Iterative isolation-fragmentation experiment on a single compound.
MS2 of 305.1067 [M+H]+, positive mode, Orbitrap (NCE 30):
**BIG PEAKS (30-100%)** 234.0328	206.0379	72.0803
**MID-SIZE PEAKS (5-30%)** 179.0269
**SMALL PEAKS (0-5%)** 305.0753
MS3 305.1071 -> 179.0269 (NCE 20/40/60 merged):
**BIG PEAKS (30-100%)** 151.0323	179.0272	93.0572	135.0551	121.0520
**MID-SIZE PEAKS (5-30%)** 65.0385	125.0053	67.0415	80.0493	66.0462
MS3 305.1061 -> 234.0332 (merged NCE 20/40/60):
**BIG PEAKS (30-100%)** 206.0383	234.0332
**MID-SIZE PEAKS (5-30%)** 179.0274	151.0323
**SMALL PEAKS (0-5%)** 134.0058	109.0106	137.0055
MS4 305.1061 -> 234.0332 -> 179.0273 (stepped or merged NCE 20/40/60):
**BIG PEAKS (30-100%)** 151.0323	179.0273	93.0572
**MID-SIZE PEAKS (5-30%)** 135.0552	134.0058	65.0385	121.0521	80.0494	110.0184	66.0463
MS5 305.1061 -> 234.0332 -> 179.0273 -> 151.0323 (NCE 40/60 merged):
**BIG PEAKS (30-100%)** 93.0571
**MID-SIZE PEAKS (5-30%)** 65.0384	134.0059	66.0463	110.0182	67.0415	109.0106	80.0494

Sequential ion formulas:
C14H17N4O2S+ -(C4H9N)-> C10H8N3O2S+ -(C2HNO)-> C8H7N2OS+ -(CO)-> C7H7N2S+
FORMULA	C14H16N4O2S
SMILES	Cc1ccc(C(c2sc3ncnn3c2O)N2CCCC2)o1
